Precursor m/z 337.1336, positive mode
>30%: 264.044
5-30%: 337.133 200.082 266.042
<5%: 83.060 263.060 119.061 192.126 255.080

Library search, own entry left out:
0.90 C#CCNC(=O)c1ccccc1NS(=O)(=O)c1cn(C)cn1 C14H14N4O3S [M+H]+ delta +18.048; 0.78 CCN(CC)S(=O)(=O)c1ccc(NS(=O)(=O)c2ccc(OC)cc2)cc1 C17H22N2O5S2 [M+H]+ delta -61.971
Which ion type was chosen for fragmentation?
[M+H]+
What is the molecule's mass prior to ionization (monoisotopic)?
336.1256
Predicted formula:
C15H20N4O3S
Main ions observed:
264.044 C11H10N3O3S+; 263.060 C11H11N4O2S+; 83.060 C4H7N2+
Assigned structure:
CCC(C)NC(=O)c1ccccc1NS(=O)(=O)c1cn(C)cn1
Instrument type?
Bruker timsTOF Pro 2
CE:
20 eV
Collision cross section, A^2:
179.5
